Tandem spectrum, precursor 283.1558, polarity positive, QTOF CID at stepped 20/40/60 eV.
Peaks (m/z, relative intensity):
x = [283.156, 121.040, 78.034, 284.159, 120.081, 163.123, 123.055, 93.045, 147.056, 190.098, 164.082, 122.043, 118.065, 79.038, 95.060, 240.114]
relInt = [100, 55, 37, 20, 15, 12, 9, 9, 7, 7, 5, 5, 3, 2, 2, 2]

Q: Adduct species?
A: [M+H]+
Q: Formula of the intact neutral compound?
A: C16H18N4O
Q: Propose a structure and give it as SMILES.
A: C(=O)(c1cnccc1N)N1CCN(c2ccccc2)CC1
